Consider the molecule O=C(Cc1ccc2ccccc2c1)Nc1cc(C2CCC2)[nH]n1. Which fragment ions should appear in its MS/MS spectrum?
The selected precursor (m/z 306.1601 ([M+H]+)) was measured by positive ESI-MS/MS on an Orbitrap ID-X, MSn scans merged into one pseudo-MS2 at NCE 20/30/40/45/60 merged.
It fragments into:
56.0495 3
63.0229 9
65.0386 10
89.0386 14
91.0542 7
110.0712 28
115.0542 70
136.0505 3
138.1025 22
141.0699 100
164.0819 3
288.1500 3
306.1604 15
